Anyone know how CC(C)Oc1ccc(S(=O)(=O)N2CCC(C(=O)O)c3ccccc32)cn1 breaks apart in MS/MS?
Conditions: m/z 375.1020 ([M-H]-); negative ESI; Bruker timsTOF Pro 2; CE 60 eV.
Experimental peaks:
big peaks (>30%): m/z 76.0177 93.0212 94.0296 136.0752
small peaks (<5%): m/z 149.0578 171.0138 175.9908 211.0428 233.0735
CCS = 256.9
